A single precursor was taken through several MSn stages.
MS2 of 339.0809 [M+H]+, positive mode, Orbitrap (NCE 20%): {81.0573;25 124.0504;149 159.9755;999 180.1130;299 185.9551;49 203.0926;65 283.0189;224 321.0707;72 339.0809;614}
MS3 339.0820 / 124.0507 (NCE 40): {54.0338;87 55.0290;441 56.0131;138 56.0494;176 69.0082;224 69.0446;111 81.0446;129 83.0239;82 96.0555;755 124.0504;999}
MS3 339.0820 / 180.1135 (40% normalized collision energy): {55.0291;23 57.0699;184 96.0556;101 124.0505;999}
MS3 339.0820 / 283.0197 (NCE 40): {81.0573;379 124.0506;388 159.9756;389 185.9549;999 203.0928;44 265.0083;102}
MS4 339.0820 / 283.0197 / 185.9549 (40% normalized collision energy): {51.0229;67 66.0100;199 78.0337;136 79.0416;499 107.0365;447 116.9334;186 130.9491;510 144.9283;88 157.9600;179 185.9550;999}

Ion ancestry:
C14H20BrN4O+, minus C9H14BrN gives C5H6N3O+
C14H20BrN4O+, minus C5H6BrN gives C9H14N3O+
C14H20BrN4O+, minus C4H8 gives C10H12BrN4O+, minus C4H7N3 gives C6H5BrNO+
Q: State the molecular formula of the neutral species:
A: C14H19BrN4O
Q: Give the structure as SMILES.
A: CCC(C)n1nc(NC(=O)c2cc(Br)cn2C)cc1C
